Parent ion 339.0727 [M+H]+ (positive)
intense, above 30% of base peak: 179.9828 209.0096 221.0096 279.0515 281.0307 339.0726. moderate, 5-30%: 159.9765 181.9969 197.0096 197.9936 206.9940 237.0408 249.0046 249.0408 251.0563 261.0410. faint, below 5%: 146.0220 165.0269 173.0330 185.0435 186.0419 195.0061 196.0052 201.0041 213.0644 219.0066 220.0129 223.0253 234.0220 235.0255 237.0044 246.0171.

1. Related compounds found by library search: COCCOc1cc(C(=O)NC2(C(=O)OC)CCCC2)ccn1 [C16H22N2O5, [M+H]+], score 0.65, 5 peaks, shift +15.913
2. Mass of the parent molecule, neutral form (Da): 338.0645
3. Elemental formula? C13H14ClF3N2O3
4. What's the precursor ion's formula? C13H15ClF3N2O3+
5. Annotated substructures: ester; methoxy; pyridine; morpholine; trifluoromethyl; aryl chloride
6. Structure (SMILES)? O(C)C(=O)C1CN(c2ncc(C(F)(F)F)cc2Cl)CC(C)O1
7. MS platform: Bruker timsTOF Pro 2
8. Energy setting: 20/40/60 eV combined
9. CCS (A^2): 166.9
